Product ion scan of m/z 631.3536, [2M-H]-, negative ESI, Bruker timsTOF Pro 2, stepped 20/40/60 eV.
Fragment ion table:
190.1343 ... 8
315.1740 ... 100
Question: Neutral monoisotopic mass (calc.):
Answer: 316.1812
Question: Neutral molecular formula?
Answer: C16H21FN6
Question: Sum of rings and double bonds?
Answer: 9
Question: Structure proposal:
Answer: CC(C)c1n[nH]c(C2CN(c3cc(F)ncn3)CC2C2CC2)n1
